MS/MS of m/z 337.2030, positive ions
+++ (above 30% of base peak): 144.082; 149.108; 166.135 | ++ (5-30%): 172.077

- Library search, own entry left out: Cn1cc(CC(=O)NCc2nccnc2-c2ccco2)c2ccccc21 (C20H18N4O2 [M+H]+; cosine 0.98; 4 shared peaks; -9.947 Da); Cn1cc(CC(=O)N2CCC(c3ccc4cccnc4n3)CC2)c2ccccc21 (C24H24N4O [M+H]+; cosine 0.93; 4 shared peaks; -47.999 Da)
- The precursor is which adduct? [M+H]+
- Neutral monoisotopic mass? 336.1950
- Deduce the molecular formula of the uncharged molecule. C20H24N4O
- Ion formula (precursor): C20H25N4O+
- Annotated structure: Cc1cccc2c(CC(=O)N3CCC(Cc4ncc[nH]4)CC3)c[nH]c12
- Instrument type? Bruker timsTOF Pro 2
- Collision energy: 40 eV
- Collision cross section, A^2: 174.5
